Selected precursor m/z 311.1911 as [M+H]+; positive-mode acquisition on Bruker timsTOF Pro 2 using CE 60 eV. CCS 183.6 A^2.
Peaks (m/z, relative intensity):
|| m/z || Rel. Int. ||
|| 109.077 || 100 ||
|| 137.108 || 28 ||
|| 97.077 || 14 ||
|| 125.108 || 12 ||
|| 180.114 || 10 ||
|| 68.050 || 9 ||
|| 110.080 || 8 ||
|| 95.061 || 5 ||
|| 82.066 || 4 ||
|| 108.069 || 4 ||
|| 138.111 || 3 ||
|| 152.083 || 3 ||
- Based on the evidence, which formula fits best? C15H26N4OS
- Enter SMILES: CCn1nc(C)c(CNC(=O)NC2CCC(SC)C2)c1C
